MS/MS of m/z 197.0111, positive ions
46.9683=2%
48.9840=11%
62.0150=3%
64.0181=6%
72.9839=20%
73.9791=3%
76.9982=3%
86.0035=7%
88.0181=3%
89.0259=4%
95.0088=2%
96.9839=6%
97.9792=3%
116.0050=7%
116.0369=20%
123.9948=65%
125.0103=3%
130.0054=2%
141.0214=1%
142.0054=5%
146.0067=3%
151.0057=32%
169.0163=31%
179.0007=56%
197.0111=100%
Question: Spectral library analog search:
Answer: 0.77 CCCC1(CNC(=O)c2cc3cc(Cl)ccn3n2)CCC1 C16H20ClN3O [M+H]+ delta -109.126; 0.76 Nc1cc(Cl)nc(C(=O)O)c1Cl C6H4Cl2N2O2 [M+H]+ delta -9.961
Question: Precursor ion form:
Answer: [M+H]+
Question: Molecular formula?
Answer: C8H5ClN2O2
Question: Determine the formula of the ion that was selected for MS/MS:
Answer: C8H6ClN2O2+
Question: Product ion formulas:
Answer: 179.0007 C8H4ClN2O+; 169.0163 C7H6ClN2O+; 151.0057 C7H4ClN2+; 116.0369 C7H4N2+
Question: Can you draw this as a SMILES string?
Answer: O=C(O)c1ncn2cc(Cl)ccc12
Question: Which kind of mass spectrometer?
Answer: Orbitrap ID-X, MSn scans merged into one pseudo-MS2
Question: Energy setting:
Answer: merged NCE 20/40/45/60
